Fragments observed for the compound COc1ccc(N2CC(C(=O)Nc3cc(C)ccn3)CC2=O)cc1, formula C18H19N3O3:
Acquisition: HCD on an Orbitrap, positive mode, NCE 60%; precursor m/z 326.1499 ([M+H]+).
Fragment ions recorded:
mz  Intensity  annotation
163.087  100  C9H11N2O+
136.076  95  C8H10NO+
145.076  66  C9H9N2+
109.076  28  C6H9N2+
110.060  26
191.081  14  C10H11N2O2+
108.057  8  C7H8O+
121.052  7  C7H7NO+
121.076  7  C7H9N2+
175.087  4  C10H11N2O+
81.033  3  C5H5O+
55.018  2  C3H3O+
